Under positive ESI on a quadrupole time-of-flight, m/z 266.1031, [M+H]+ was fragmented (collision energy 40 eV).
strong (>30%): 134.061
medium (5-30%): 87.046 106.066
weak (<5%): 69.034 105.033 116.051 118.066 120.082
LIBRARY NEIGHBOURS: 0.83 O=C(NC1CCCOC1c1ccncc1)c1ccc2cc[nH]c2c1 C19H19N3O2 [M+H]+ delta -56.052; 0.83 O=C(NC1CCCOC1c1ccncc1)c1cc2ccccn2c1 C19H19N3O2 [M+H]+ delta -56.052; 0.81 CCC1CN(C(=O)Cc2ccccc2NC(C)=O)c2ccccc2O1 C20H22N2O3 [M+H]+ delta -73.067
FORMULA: C13H15NO5
FRAGMENTS: 134.061 C8H8NO+; 116.051 C8H6N+; 106.066 C7H8N+; 87.046 C4H7O2+
SMILES: c1(NC(=O)C2COCCO2)ccccc1CC(=O)O
